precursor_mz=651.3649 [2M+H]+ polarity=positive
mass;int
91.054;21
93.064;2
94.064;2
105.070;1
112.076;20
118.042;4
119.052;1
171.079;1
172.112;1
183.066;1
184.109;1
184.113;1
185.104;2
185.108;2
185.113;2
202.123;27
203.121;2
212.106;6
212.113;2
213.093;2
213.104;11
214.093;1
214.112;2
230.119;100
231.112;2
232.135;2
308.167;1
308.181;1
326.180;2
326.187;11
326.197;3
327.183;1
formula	C19H23N3O2
fragments	326.187 C19H24N3O2+; 230.119 C14H16NO2+; 213.104 C13H13N2O+; 212.106 C14H14NO+; 202.123 C13H16NO+; 112.076 C6H10NO+; 91.054 C7H7+
rdbe	10
smiles	Cc1cc(C)n(Cc2ccc(C(=O)N3CC(O)C4(CC4)C3)cc2)n1
name	5-{4-[(3,5-dimethyl-1H-pyrazol-1-yl)methyl]benzoyl}-5-azaspiro[2.4]heptan-7-ol
instrument	Bruker timsTOF Pro 2
collision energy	60 eV
ccs	259.5
